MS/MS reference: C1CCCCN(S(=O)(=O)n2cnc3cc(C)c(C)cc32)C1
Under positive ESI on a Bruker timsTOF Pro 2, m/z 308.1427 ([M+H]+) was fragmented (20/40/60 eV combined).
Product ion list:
308.143 <1.00> = C15H22N3O2S+, 244.181 <0.06>, 162.059 <0.37> = C6H12NO2S+, 147.091 <0.06> = C9H11N2+, 146.084 <0.11> = C9H10N2+, 145.077 <0.10> = C9H9N2+, 131.061 <0.10> = C8H7N2+, 98.097 <0.27> = C6H12N+, 96.081 <0.03> = C6H10N+, 70.066 <0.06> = C4H8N+
CCS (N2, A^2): 171.0
